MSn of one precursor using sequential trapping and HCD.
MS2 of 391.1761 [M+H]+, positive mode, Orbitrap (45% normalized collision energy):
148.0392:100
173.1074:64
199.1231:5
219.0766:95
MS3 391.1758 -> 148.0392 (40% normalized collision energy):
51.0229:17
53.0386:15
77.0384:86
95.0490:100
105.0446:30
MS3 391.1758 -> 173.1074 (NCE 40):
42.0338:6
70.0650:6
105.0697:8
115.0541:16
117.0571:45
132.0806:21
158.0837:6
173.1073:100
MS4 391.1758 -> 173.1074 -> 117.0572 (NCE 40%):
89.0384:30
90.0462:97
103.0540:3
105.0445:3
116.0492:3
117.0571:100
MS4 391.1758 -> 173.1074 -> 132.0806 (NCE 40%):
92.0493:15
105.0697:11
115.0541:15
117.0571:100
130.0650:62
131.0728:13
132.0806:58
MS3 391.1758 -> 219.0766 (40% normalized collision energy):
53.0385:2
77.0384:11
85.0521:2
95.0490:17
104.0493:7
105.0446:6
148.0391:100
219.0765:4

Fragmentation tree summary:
C22H23N4O3+ -(C14H17N3O)-> C8H6NO2+
C22H23N4O3+ -(C11H10N2O3)-> C11H13N2+ -(C2H3N)-> C9H10N+
C22H23N4O3+ -(C11H12N2)-> C11H11N2O3+
- Which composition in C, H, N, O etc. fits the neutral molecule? C22H22N4O3
- What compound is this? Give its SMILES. Cc1nn(CCNC(=O)Cn2c(=O)oc3ccccc32)c(C)c1-c1ccccc1
